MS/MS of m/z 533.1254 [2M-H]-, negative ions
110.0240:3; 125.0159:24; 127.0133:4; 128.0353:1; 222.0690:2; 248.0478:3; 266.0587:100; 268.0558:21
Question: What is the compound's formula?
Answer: C13H14ClNO3
Question: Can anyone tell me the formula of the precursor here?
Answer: C26H27Cl2N2O6-
Question: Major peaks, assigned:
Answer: 266.0587 C13H13ClNO3-, 125.0159 C7H6Cl-
Question: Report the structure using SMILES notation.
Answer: O=C(O)C1CC1C(=O)NCCc1ccccc1Cl
Question: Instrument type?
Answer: Bruker timsTOF Pro 2
Question: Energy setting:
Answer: 20/40/60 eV combined
Question: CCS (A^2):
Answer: 234.1
